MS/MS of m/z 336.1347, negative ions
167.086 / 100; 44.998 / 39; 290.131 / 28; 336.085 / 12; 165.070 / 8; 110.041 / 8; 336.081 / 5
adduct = [M+HCOO]-
neutral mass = 291.1372
formula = C18H17N3O
smiles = Cn1cc(NC(=O)C(c2ccccc2)c2ccccc2)cn1
instrument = Orbitrap ID-X
collision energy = merged NCE 15/20/60
